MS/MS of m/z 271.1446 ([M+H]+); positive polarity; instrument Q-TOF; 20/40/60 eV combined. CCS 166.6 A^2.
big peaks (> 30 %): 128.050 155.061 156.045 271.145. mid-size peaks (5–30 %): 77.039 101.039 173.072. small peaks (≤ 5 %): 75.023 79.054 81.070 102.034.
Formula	C16H18N2O2
Smiles	c1ccc2cccnc2c1C(=O)NC1CCC(O)CC1
Name	N-(4-hydroxycyclohexyl)quinoline-8-carboxamide
